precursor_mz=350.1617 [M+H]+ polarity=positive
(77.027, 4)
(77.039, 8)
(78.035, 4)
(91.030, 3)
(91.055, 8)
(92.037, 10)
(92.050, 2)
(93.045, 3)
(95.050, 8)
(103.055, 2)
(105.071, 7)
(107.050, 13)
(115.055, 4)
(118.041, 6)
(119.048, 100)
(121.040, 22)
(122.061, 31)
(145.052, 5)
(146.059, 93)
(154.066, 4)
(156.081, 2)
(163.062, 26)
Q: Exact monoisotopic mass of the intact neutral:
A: 349.1539
Q: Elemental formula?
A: C19H19N5O2
Q: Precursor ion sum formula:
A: C19H20N5O2+
Q: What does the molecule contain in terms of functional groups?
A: amide, benzene ring, pyridine
Q: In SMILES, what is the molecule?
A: O=C(NCc1ccccc1OCC1CC1)c1ccnc(-n2cncn2)c1
Q: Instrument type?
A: Bruker timsTOF Pro 2
Q: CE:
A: 60 eV
Q: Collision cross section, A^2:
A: 197.9
